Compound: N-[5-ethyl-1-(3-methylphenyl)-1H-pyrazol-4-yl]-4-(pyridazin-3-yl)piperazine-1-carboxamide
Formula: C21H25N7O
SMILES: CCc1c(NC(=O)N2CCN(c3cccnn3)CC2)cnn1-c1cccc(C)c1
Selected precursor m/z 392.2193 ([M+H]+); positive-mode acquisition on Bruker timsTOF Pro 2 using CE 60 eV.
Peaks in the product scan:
{91.0546, 106} {95.0612, 160} {96.0561, 137} {120.0562, 183} {122.0714, 1000} {143.0735, 116} {145.0766, 115} {146.0965, 205} {148.0873, 458} {157.0770, 120} {158.0969, 149} {165.1137, 115} {169.0761, 156} {170.0798, 165} {183.0922, 102} {184.0879, 136} {185.1083, 161} {200.0815, 112} {213.0900, 399} {228.1143, 321}
Ion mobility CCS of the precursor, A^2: 191.9
